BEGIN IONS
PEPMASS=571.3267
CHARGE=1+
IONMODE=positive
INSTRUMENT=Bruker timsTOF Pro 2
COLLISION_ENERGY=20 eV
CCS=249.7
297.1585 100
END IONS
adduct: [2M+Na]+
neutral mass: 274.1681
formula: C16H22N2O2
fragments: 297.1585 C16H22N2NaO2+
